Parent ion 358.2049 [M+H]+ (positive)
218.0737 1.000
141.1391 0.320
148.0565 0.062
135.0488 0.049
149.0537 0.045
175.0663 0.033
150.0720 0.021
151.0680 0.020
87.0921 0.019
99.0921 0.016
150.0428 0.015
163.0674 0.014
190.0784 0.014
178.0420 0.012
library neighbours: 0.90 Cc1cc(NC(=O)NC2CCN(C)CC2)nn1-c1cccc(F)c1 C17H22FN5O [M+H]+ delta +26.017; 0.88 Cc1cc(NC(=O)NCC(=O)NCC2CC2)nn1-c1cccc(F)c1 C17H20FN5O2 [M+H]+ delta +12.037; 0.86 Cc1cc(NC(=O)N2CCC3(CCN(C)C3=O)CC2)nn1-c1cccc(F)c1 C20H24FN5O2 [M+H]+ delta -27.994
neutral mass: 357.1965
formula: C19H24FN5O
rdbe: 10
smiles: Cc1cc(NC(=O)N2CCN(CC3CC3)CC2)nn1-c1cccc(F)c1
instrument: Bruker timsTOF Pro 2
collision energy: stepped 20/40/60 eV
ccs: 187.4
